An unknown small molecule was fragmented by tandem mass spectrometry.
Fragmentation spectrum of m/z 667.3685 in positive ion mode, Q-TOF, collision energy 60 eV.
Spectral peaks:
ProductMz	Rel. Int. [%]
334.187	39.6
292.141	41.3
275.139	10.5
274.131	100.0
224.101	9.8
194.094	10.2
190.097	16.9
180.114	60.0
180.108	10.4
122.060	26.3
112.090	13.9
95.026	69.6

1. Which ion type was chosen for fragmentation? [2M+H]+
2. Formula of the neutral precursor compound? C16H23N5O3
3. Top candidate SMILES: Cc1noc(CC2(O)CCCN(C(=O)c3ccnn3C(C)C)C2)n1
